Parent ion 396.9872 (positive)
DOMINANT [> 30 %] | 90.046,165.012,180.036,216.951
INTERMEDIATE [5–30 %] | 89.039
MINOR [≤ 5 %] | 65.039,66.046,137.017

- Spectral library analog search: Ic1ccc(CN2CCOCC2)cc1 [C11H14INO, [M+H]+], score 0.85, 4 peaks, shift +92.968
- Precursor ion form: [M+H]+
- Molecule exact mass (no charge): 395.9793
- Candidate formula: C15H13IN2OS
- Assign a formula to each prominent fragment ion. 216.951 C7H6I+, 180.036 C8H8N2OS+, 165.012 C7H5N2OS+, 90.046 C7H6+, 89.039 C7H5+
- Any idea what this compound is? 2-{[(3-IODOPHENYL)METHYL]SULFANYL}-5-METHOXY-1H-1,3-BENZODIAZOLE
- Structure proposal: COc1ccc2nc(SCc3cccc(I)c3)[nH]c2c1
- Instrument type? Orbitrap ID-X
- CE: 60% (normalized)
